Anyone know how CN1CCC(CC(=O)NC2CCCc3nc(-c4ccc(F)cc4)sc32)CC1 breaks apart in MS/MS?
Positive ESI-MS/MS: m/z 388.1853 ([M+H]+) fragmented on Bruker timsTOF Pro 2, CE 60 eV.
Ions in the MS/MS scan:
232.060/939 [C13H11FNS+];
230.044/156 [C13H9FNS+];
198.072/58;
140.108/38 [C8H14NO+];
139.002/388;
136.022/22 [C7H6NS+];
122.041/217;
111.027/1000;
109.011/34;
96.082/89 [C6H10N+];
77.039/230;
67.055/21 [C5H7+]
